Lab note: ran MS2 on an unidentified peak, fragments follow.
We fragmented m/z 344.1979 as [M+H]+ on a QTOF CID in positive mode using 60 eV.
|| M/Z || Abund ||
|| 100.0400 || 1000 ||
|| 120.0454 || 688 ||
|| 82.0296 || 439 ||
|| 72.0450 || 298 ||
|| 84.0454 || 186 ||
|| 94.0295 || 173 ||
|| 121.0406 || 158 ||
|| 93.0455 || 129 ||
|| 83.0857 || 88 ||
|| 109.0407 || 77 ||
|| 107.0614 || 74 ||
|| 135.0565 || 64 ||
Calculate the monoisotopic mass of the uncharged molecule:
343.1896
What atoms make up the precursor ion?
C19H26N3O3+
Peak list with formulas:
135.0565 C7H7N2O+; 121.0406 C6H5N2O+; 109.0407 C5H5N2O+; 107.0614 C6H7N2+; 94.0295 C5H4NO+; 93.0455 C5H5N2+; 83.0857 C6H11+; 82.0296 C4H4NO+
Identify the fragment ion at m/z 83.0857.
C6H11+
Which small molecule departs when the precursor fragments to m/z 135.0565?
C12H19NO2
What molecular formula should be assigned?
C19H25N3O3
How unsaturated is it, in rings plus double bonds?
9
Notes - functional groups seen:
amide, furan
In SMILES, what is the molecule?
O=C(CCc1nc(-c2ccco2)no1)N(CC1CC1)C1CCCCC1
